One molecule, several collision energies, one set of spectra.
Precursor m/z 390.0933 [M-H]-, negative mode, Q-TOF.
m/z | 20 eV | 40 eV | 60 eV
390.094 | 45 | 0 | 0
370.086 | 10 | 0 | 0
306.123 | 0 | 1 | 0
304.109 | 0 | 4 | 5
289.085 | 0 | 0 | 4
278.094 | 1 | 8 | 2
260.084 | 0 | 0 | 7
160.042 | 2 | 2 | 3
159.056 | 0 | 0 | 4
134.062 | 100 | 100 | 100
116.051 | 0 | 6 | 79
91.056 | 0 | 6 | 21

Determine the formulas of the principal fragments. 134.062 C8H8NO-, 116.051 C8H6N-
Give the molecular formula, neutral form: C18H18FN3O4S
Please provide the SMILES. NC(=O)c1ccc(CC(=O)Nc2cc(N3CCCS3(=O)=O)ccc2F)cc1
So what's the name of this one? 4-({[5-(1,1-dioxo-1lambda6,2-thiazolidin-2-yl)-2-fluorophenyl]carbamoyl}methyl)benzamide
